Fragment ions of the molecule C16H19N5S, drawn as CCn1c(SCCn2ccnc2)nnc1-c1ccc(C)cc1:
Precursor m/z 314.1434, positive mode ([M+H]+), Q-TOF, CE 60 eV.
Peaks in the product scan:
118.0660(1.000)  91.0554(0.255)  127.0333(0.147)  218.0753(0.130)  95.0612(0.115)  117.0578(0.101)  116.0510(0.067)  160.0888(0.066)
192.0595(0.062)  159.0933(0.062)  146.0976(0.043)  133.0765(0.039)
CCS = 179.5
